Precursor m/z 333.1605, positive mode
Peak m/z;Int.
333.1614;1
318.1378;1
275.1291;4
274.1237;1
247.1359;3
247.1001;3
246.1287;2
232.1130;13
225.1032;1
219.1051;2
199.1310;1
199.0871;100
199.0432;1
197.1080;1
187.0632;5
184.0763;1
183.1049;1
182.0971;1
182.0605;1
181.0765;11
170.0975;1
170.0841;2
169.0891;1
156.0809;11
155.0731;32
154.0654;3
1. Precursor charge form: [M+H]+
2. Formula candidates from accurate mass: C18H21FN2O3 (-1.2 ppm), C21H20N2O2 (+2.2 ppm), C16H21ClN6 (+4.8 ppm), C11H26F2N4OS2 (+4.9 ppm); 26 CHNOPSFCl formulas within 5 ppm
3. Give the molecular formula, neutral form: C21H20N2O2
4. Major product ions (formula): 199.0871 C12H11N2O+; 181.0765 C12H9N2+; 156.0809 C11H10N+; 155.0731 C11H9N+
5. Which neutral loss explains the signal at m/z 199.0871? C9H10O
6. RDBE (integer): 13
7. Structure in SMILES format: COc1cccc(C(C)NC(=O)c2ccc(-c3ccncc3)cc2)c1
8. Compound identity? ROCK inhibitor-2
9. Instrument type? Orbitrap ID-X
10. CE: NCE 60
